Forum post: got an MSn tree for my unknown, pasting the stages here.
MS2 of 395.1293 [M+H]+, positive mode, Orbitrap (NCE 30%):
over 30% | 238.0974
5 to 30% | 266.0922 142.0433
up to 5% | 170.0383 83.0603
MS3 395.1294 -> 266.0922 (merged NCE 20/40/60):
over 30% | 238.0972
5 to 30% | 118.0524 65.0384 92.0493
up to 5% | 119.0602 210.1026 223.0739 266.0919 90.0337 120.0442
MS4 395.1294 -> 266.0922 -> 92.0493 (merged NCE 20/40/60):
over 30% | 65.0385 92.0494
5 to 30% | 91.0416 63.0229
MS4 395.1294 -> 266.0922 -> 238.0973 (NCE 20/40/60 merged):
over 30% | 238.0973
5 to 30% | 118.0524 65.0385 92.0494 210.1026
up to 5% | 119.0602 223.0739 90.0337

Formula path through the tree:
C19H19N6O2S+ -(C4H7N3S)-> C15H12N3O2+ -(CO)-> C14H12N3O+
FORMULA: C19H18N6O2S
SMILES: CCc1nnc(NC(=O)COc2ccc(C)cc2-n2nc3ccccc3n2)s1
NAME: 2-[2-(2H-1,2,3-benzotriazol-2-yl)-4-methylphenoxy]-N-(5-ethyl-1,3,4-thiadiazol-2-yl)acetamide
